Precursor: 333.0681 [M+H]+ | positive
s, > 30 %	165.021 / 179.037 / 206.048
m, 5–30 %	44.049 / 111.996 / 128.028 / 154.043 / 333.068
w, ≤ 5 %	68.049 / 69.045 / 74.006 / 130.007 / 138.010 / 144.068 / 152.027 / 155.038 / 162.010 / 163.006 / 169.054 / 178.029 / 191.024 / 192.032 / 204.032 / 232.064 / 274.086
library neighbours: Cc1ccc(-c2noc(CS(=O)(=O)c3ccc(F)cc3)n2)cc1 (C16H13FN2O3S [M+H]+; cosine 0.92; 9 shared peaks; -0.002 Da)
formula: C14H13ClN6S
fragments: 206.048 C10H9ClN3+; 165.021 C8H6ClN2+; 111.996 C3H2N3S+
groups: benzene ring; piperazine; pyrimidine; aryl chloride
smiles: Clc1ccc2ncnc(N3CCN(c4cnsn4)CC3)c2c1
instrument: Orbitrap ID-X
collision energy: NCE 60%
